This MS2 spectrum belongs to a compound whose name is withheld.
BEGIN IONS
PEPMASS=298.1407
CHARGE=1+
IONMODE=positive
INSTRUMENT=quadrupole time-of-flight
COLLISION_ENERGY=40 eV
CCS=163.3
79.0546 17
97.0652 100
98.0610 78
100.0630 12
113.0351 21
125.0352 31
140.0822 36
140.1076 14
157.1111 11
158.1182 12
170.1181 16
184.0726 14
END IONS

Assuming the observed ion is [M+H]+, M is 298.1407 - 1.0073 = 297.1334 Da.
Searched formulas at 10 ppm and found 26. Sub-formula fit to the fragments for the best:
C13H19N3O5 +3.2 ppm, 100%
C11H21F2N3O2S +3.9 ppm, 92%
C11H16FN7O2 -5.1 ppm, 100%
C12H20N5O2P -6.9 ppm, 96%
Result: C13H19N3O5 (+3.2 ppm, RDBE 6). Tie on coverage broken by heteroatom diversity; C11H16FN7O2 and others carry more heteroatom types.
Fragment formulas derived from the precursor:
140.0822 C6H10N3O+, loss of C7H10O4
125.0352 C5H5N2O2+, loss of C8H15NO3
113.0351 C4H5N2O2+, loss of C9H15NO3
98.0610 C5H8NO+, loss of C8H12N2O4
97.0652 C6H9O+, loss of C7H11N3O4
Proposed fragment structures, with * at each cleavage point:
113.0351 *Cn1nc(C)oc1=O
97.0652 *CC(*)C1CCCO1
Structure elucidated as Cc1nn(CC(=O)N2CCOC(C3CCCO3)C2)c(=O)o1; its formula is C13H19N3O5.
